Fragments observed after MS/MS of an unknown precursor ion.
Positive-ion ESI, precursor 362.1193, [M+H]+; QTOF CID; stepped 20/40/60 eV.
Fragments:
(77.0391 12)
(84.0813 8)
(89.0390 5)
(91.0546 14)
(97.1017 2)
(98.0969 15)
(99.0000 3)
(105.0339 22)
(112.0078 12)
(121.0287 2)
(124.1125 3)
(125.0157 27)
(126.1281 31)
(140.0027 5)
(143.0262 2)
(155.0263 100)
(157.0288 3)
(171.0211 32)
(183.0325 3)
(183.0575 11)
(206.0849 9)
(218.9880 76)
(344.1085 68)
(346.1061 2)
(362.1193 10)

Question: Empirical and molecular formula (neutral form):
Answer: C16H24ClNO4S
Question: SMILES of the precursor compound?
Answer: COc1cc(C)c(S(=O)(=O)N2CCC(C)CC2C(C)O)cc1Cl
